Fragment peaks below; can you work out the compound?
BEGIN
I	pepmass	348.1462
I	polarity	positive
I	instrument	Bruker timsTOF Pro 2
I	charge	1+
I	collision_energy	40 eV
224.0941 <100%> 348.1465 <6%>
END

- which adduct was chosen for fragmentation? [M+H]+
- neutral_monoisotopic_mass: 347.1382
- Precursor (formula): C19H18N5O2+
- Fragmentation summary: 224.0941 C12H10N5+
- What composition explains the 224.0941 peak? C12H10N5+
- Loss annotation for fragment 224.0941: C7H8O2
- Predicted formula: C19H17N5O2
- Calculate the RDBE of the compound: 14
- Functional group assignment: alcohol, aniline nitrogen, benzene ring, imidazole, pyrimidine
- Proposed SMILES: Cn1cnc2c(Nc3ccc(Oc4ccc(CO)cc4)cc3)ncnc21
